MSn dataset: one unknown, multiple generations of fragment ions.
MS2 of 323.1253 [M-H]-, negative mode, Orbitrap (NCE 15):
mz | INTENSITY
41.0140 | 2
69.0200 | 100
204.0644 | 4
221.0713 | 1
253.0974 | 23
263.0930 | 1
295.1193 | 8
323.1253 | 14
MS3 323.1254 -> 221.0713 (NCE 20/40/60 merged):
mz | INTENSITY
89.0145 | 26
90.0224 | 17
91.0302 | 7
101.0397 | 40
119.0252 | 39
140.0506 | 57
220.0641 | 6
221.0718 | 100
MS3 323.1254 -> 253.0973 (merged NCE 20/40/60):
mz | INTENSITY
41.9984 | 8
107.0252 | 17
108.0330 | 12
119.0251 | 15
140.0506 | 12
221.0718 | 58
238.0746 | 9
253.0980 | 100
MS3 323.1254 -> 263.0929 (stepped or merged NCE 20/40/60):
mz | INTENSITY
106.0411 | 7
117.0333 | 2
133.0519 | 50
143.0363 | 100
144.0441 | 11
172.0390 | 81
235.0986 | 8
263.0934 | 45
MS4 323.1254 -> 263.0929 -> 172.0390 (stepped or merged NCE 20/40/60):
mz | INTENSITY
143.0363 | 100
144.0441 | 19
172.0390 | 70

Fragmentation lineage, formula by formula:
C16H15N6O2- -(C2H6N4O)-> C14H9N2O-
C16H15N6O2- -(CH2N4)-> C15H13N2O2-
C16H15N6O2- -(CH4N2O)-> C15H11N4O-
1. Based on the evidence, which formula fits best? C16H16N6O2
2. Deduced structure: COc1ncccc1NC(=O)C(Cc1ccccc1)n1cnnn1
